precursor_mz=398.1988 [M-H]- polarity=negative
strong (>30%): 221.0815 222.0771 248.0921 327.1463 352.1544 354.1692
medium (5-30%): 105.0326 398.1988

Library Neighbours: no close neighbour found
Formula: C24H25N5O
Rdbe: 15
Groups: aniline nitrogen, benzene ring, morpholine, imidazole
Smiles: c1cc(N2CCOCC2)ccc1-c1nc2cnccn2c1Nc1cc(C)cc(C)c1
Name: N-(3,5-DIMETHYLPHENYL)-2-[4-(MORPHOLIN-4-YL)PHENYL]IMIDAZO[1,2-A]PYRAZIN-3-AMINE
Instrument: Orbitrap ID-X
Collision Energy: 60% (normalized)
